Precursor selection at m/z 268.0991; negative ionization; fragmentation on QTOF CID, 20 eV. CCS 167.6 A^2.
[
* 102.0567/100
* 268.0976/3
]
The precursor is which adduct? [M-H]-. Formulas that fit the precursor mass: C13H16FNO4 (+0.1 ppm), C9H15N7OS (+1.8 ppm), C8H20ClN5OS (-5.0 ppm); 21 CHNOPSFCl formulas within 10 ppm. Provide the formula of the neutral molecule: C13H16FNO4. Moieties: carboxylic acid; amide; methoxy; benzene ring; aryl fluoride. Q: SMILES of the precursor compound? CCC(NC(=O)Cc1ccc(OC)c(F)c1)C(=O)O.
